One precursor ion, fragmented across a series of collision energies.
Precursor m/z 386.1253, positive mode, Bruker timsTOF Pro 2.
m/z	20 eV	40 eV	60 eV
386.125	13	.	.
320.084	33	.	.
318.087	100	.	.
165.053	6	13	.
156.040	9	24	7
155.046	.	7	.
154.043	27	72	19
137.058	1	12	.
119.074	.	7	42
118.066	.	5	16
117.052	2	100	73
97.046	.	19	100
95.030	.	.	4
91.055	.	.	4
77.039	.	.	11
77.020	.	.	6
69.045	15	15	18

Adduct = [M+H]+
Formula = C18H19ClF3N3O
Name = rac-(1R,2R)-N-[2-(4-chlorophenyl)-2-(1H-imidazol-1-yl)ethyl]-2-(trifluoromethyl)cyclopentane-1-carboxamide
Smiles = O=C(NCC(c1ccc(Cl)cc1)n1ccnc1)C1CCCC1C(F)(F)F
